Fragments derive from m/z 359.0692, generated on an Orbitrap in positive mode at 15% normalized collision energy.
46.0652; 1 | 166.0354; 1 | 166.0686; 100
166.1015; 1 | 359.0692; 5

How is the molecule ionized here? [M+H]+
MONOISOTOPIC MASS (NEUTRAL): 358.0621
Candidate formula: C15H16F2N2O2S2
Which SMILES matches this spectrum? Cc1csc(C2(NS(=O)(=O)c3c(F)cccc3F)CCCC2)n1
